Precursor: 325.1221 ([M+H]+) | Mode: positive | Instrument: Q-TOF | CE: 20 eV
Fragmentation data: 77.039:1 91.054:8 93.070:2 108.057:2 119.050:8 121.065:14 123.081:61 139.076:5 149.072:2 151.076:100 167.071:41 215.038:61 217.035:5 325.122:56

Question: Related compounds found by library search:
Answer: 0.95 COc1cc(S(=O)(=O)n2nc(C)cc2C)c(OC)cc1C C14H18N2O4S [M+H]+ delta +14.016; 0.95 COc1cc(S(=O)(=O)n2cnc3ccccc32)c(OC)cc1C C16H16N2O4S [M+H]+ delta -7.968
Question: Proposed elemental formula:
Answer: C15H20N2O4S
Question: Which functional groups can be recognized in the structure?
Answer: methoxy, benzene ring, imidazole
Question: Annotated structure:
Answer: COc1cc(S(=O)(=O)n2ccnc2C(C)C)c(OC)cc1C
